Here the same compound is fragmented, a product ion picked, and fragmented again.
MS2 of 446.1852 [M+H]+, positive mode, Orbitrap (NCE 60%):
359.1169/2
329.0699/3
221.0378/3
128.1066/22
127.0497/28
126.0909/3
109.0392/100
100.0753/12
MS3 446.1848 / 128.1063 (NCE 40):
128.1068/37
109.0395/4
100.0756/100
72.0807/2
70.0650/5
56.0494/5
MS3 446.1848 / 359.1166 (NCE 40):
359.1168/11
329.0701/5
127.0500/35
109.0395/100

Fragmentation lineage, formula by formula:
C21H28N5O4S+, minus C14H14N4O3S gives C7H14NO+
C21H28N5O4S+, minus C4H9NO gives C17H19N4O3S+
1. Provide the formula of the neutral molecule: C21H27N5O4S
2. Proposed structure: COc1ccc(OC)c2sc(N(CCCN3CCOCC3)C(=O)c3ccn(C)n3)nc12
